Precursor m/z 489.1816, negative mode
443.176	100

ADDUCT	[M+HCOO]-
NEUTRAL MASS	444.1831
FORMULA	C22H28N4O4S
FRAGMENTS	443.176 C22H27N4O4S-
SMILES	CCc1nn2c(c1-c1ccc(C)c(S(=O)(=O)N3CCCCCC3)c1)NC(=O)CCC2=O
NAME	3-[3-(AZEPANE-1-SULFONYL)-4-METHYLPHENYL]-2-ETHYL-4H,5H,6H,7H,8H-PYRAZOLO[1,5-A][1,3]DIAZEPINE-5,8-DIONE
INSTRUMENT	Orbitrap ID-X
COLLISION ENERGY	NCE 15
